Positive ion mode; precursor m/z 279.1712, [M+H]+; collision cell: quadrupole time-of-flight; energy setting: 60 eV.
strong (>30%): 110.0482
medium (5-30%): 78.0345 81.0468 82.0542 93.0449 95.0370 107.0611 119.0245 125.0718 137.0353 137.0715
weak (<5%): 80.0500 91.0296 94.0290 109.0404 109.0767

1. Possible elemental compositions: C15H22N2O3 (+3.2 ppm), C9H23N6O2P (+6.9 ppm), C10H20F2N6O (-9.9 ppm); 14 CHNOPSFCl formulas within 10 ppm
2. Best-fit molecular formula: C15H22N2O3
3. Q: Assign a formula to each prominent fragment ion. 137.0353 C6H5N2O2+; 110.0482 C5H6N2O+; 107.0611 C6H7N2+; 95.0370 C5H5NO+; 93.0449 C5H5N2+; 82.0542 C4H6N2+; 81.0468 C4H5N2+; 78.0345 C5H4N+
4. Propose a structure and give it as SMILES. COc1ncccc1NC(=O)COC1CCC(C)CC1
5. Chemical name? N-(2-methoxypyridin-3-yl)-2-[(4-methylcyclohexyl)oxy]acetamide
